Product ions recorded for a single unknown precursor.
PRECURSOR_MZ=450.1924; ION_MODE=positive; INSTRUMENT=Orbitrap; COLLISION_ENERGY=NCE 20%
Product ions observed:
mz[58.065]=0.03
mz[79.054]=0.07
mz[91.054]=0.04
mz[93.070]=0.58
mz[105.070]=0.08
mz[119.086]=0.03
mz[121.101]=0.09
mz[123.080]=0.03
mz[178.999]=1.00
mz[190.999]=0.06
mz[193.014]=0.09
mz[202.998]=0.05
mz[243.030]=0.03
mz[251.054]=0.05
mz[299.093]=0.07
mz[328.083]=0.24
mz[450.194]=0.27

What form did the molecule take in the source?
[M+H]+
What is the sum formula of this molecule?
C27H31NOS2
From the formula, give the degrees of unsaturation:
13
Groups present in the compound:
tertiary amine; benzene ring; thiophene; alkyne
Best-matching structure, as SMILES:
CCN(CC=CC#CC(C)(C)C)Cc1cccc(OCc2cc(-c3ccsc3)cs2)c1
